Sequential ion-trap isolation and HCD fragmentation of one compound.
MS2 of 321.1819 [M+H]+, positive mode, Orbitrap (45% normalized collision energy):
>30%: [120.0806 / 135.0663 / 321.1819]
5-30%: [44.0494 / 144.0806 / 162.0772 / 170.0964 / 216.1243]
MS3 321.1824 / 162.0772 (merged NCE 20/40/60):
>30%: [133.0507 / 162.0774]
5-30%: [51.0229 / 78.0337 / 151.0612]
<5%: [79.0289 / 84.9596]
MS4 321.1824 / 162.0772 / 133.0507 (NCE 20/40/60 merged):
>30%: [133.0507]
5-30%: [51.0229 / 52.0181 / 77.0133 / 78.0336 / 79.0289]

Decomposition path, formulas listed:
C18H21N6+, minus C11H13N gives C7H8N5+, minus CH3N gives C6H5N4+
Formula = C18H20N6
Smiles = Cn1ncc2c(N3CC4CN(c5ccccc5)CC4C3)ncnc21
